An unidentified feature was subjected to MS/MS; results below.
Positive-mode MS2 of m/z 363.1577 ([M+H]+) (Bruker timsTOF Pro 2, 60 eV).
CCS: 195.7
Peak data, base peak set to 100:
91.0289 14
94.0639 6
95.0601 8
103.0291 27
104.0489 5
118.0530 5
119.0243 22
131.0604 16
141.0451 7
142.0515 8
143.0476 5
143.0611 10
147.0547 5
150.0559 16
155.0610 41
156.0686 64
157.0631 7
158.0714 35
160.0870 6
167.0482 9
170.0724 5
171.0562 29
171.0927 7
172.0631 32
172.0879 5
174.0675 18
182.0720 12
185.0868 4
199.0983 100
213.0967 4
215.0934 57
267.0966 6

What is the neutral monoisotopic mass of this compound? 362.1491
Precursor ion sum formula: C19H19N6O2+
Product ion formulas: 174.0675 C9H8N3O+; 158.0714 C9H8N3+; 156.0686 C10H8N2+; 155.0610 C10H7N2+; 143.0611 C9H7N2+; 142.0515 C9H6N2+; 141.0451 C9H5N2+; 95.0601 C5H7N2+
Assign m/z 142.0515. C9H6N2+
Precursor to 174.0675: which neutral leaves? C10H11N3O
Which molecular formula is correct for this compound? C19H18N6O2
RDBE: 14
Moieties: pyridine; pyrazole
Putative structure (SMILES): Cc1cc(C)n(-c2ccc(-c3noc(-c4noc5c4CCCC5)n3)cn2)n1
